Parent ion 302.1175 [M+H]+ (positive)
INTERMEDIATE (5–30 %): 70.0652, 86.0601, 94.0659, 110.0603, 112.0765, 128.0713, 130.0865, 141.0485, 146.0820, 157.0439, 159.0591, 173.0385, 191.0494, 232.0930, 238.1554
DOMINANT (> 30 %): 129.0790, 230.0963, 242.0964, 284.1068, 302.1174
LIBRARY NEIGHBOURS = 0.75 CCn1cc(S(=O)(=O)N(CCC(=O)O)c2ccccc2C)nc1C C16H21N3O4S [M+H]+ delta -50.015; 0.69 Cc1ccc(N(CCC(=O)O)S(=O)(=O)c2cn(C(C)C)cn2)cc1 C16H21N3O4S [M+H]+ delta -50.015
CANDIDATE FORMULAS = C12H19N3O4S (+2.0 ppm), C10H21FNO6P (+3.9 ppm), C7H20ClN7O2S (+4.8 ppm); 42 CHNOPSFCl formulas within 10 ppm
FORMULA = C12H19N3O4S
FRAGMENTS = 242.0964 C10H16N3O2S+; 230.0963 C9H16N3O2S+; 129.0790 C6H11NO2+
GROUPS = carboxylic acid, sulfonamide, imidazole
SMILES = CC(C)c1ncc(S(=O)(=O)N(CCC(=O)O)C2CC2)[nH]1
NAME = 3-[N-cyclopropyl-2-(propan-2-yl)-1H-imidazole-4-sulfonamido]propanoic acid
INSTRUMENT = Bruker timsTOF Pro 2
COLLISION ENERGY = 20 eV
CCS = 164.3
